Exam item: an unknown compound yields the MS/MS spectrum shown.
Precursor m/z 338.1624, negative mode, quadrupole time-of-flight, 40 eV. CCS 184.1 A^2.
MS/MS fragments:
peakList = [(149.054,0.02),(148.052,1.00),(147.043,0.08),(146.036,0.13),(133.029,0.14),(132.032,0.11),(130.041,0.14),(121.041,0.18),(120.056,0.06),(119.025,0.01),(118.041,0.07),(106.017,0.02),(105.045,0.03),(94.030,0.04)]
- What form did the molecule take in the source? [M-H]-
- Neutral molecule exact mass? 339.1695
- Deduce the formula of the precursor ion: C18H20N5O2-
- Identify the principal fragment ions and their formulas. 148.052 C7H6N3O-, 146.036 C7H4N3O-, 130.041 C7H4N3-, 120.056 C6H6N3-, 118.041 C6H4N3-
- Composition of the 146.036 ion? C7H4N3O-
- The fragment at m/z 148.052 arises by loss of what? C11H14N2O
- Empirical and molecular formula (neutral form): C18H21N5O2
- From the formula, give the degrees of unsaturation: 11
- Which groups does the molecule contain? amide, pyridine, imidazole
- Inferred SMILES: Cn1cnc2[nH]c(=O)cc(C(=O)NCc3cnccc3C(C)(C)C)c21
- Proposed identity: N-[(4-tert-butylpyridin-3-yl)methyl]-1-methyl-5-oxo-1H,4H,5H-imidazo[4,5-b]pyridine-7-carboxamide
